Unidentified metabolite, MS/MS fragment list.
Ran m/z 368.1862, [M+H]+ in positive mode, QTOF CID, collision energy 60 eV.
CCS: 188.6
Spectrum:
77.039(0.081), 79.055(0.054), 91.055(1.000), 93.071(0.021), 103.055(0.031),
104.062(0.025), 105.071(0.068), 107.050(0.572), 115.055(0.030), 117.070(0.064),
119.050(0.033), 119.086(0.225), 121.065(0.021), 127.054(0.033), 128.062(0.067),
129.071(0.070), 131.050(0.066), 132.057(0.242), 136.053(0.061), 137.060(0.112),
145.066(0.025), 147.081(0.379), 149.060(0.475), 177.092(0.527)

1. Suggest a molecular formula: C22H25NO4
2. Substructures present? amide; benzene ring
3. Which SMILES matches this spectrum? CC(C)(C(=O)NC1CCCOc2ccccc21)c1ccc2c(c1)OCCO2
4. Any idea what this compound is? 2-(2,3-dihydro-1,4-benzodioxin-6-yl)-2-methyl-N-(2,3,4,5-tetrahydro-1-benzoxepin-5-yl)propanamide
